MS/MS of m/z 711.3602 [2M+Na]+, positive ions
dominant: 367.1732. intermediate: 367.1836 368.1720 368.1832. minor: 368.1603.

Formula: C18H24N4O3
Groups: amide, pyridine, piperidine
Name: 5-[3-(3-methyl-1,2,4-oxadiazol-5-yl)piperidine-1-carbonyl]-2-(2-methylpropoxy)pyridine
Smiles: Cc1noc(C2CCCN(C(=O)c3ccc(OCC(C)C)nc3)C2)n1
Instrument: Bruker timsTOF Pro 2
Collision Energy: 60 eV
Ccs: 271.8
